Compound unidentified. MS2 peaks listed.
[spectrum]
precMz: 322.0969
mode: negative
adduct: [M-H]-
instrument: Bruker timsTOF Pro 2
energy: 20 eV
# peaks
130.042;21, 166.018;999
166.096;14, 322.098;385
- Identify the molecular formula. C15H18ClN3O3
- Structural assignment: Cc1nc(NCC(C(=O)O)C2CCOCC2)c(Cl)cc1C#N
